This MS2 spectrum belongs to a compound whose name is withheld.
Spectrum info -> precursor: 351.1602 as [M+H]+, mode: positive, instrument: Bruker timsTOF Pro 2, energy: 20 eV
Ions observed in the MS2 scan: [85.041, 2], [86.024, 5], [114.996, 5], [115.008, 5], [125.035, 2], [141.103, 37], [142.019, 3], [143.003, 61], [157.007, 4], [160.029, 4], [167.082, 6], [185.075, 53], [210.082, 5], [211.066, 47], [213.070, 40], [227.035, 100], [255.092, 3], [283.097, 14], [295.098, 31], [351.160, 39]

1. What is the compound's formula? C15H22N6O2S
2. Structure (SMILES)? CC(C)(C)c1cc(NC(=O)CSc2nnnn2C2CCCC2)on1
